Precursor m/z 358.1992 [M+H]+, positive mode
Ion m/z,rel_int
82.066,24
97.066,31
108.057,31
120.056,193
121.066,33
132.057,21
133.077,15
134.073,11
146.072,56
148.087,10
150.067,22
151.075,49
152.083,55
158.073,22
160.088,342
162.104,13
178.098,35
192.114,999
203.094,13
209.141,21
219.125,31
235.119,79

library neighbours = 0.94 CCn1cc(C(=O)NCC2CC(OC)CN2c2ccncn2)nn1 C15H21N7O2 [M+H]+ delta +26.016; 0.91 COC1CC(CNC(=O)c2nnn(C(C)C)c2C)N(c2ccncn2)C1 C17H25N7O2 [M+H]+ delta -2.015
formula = C17H23N7O2
smiles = c1cc(N2CC(OC)CC2CNC(=O)c2cn(CC3CC3)nn2)ncn1
instrument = Bruker timsTOF Pro 2
collision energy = 40 eV
ccs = 192.3
